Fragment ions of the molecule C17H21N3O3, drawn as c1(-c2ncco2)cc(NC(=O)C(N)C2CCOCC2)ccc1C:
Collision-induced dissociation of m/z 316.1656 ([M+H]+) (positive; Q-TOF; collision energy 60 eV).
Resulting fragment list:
67.055[25.1]
77.039[31.0]
79.055[33.5]
84.081[11.2]
96.081[12.2]
97.065[71.9]
103.054[13.3]
104.050[11.9]
105.057[14.1]
106.066[27.9]
120.081[59.4]
130.065[30.3]
131.063[23.3]
132.069[99.5]
145.077[33.1]
146.084[38.2]
160.064[72.3]
175.087[100.0]
